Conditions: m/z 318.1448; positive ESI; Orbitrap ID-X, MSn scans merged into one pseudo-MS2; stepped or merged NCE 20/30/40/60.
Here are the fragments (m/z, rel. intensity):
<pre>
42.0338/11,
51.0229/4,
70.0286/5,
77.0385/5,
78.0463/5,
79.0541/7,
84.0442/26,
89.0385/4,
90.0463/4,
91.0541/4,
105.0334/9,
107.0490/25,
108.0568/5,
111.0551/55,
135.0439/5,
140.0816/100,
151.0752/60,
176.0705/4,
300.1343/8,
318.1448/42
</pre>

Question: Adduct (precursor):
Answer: [M+H]+
Question: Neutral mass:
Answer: 317.1376
Question: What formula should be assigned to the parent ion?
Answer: C16H20N3O4+
Question: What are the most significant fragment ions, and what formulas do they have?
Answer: 151.0752 C9H11O2+, 140.0816 C6H10N3O+, 111.0551 C5H7N2O+, 107.0490 C7H7O+, 42.0338 C2H4N+
Question: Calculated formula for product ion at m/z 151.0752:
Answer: C9H11O2+
Question: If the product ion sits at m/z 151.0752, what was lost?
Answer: C7H9N3O2
Question: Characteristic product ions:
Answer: 107.0490 = hydroxybenzyl, 77.0385 = phenyl
Question: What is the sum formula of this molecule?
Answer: C16H19N3O4
Question: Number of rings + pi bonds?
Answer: 9
Question: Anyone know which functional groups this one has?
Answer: amide, methoxy, benzene ring, pyrimidine
Question: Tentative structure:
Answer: COc1ccc(CC(=O)NCc2nc(=O)cc(C)[nH]2)cc1OC
